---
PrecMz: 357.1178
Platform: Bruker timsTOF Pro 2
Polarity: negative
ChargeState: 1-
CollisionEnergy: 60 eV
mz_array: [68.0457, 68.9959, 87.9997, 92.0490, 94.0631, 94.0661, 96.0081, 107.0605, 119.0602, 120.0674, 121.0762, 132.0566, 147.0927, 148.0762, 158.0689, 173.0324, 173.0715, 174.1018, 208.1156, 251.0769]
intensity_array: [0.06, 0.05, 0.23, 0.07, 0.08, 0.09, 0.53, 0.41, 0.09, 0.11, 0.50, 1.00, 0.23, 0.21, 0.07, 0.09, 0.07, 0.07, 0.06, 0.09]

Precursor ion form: [M-H]-
Formula, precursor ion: C15H16F3N4O3-
m/z 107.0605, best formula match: C6H7N2-
Predicted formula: C15H17F3N4O3
Degree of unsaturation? 8
SMILES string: CC1Cc2c(nn(C)c2C(=O)NCc2cc(C(F)(F)F)no2)C(C)O1
